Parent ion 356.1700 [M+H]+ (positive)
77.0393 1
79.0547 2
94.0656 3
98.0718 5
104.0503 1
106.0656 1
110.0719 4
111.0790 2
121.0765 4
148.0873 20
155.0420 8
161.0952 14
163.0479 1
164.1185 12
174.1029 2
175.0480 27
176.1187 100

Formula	C16H20F3N5O
Fragments	176.1187 C10H14N3+; 175.0480 C7H6F3N2+; 164.1185 C9H14N3+; 155.0420 C7H5F2N2+; 148.0873 C8H10N3+; 121.0765 C7H9N2+; 98.0718 C4H8N3+; 94.0656 C6H8N+
Smiles	CCc1nnc(C2CC(O)C(CNc3cccc(C(F)(F)F)n3)C2)[nH]1
Instrument	Bruker timsTOF Pro 2
Collision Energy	40 eV
Ccs	182.7
